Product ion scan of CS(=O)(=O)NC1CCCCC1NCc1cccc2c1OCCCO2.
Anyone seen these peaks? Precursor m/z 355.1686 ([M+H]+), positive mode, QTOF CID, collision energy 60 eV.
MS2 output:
77.0388[0.35] "C6H5+"|79.0544[0.22] "C6H7+"|91.0545[0.12] "C7H7+"|105.0338[0.13] "C7H5O+"|107.0496[0.19] "C7H7O+"|123.0445[0.14] "C7H7O2+"|135.0447[1.00] "C8H7O2+"|163.0761[0.20] "C10H11O2+"
